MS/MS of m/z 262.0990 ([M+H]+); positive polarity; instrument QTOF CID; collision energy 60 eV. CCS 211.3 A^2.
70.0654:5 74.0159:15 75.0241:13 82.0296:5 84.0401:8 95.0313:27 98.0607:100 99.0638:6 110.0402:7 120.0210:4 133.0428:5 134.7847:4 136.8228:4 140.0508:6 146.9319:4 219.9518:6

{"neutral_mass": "261.0914", "candidate_formulas": "C13H12FN3O2 (+1.4 ppm), C8H15F4N3S (-2.1 ppm), C7H17ClFN3O4 (+9.8 ppm); 21 CHNOPSFCl formulas within 10 ppm", "formula": "C13H12FN3O2", "fragments": "98.0607 C5H8NO+; 95.0313 C6H4F+; 70.0654 C4H8N+", "smiles": "CN1CC(c2nc(-c3cccc(F)c3)no2)CC1=O"}
